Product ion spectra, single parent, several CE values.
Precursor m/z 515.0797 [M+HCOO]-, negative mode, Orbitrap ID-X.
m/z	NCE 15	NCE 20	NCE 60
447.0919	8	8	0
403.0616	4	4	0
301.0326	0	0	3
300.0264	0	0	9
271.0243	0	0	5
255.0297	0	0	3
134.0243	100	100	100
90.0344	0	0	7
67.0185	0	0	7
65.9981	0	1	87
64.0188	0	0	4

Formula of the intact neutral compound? C20H12F6N4O3. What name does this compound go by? Ceapin-A7. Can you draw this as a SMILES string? O=C(Nc1cnn(Cc2ccc(C(F)(F)F)cc2C(F)(F)F)c1)c1cc(-c2ccco2)on1.
